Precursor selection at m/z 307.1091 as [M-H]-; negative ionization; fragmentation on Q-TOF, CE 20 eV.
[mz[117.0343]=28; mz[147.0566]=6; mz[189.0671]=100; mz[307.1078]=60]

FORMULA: C18H16N2O3
FRAGMENTS: 189.0671 C10H9N2O2-; 147.0566 C8H7N2O-; 117.0343 C8H5O-
SMILES: c1cc(NC(C)=O)c(C)cc1NC(=O)c1cc2ccccc2o1
